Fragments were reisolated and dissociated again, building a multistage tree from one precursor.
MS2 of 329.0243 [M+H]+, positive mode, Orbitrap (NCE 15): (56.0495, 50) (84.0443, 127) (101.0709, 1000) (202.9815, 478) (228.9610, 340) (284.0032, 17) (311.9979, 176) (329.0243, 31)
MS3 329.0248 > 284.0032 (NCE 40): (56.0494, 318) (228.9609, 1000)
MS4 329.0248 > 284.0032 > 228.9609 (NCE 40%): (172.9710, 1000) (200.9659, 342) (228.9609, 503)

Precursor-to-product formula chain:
C11H14BrN4O3+ -(CH3NO)-> C10H11BrN3O2+ -(C3H5N)-> C7H6BrN2O2+
1. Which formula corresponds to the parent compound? C11H13BrN4O3
2. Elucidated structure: Cn1cc(Br)cc(NC(=O)NC2(C(N)=O)CC2)c1=O
3. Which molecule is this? 1-{[(5-bromo-1-methyl-2-oxo-1,2-dihydropyridin-3-yl)carbamoyl]amino}cyclopropane-1-carboxamide
